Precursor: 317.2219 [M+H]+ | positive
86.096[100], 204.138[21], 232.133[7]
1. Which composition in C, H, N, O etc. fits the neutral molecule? C19H28N2O2
2. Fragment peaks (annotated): 232.133 C14H18NO2+, 204.138 C13H18NO+, 86.096 C5H12N+
3. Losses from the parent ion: C5H11N (piperidine) to 232.133
4. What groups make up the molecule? amide, benzene ring, piperidine
5. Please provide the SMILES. C(=O)(C(CC(C)C)NC(=O)Cc1ccccc1)N1CCCCC1
6. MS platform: Orbitrap ID-X
7. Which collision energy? NCE 20%
